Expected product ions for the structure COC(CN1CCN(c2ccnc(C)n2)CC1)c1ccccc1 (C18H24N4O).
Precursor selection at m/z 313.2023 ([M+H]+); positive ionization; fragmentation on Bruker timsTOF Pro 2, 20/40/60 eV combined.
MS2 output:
Mass       I
=====================
94.0536    7
109.0733   10
122.0720   14
136.0875   22
137.0949   15
162.1031   6
164.1178   11
313.2040   100
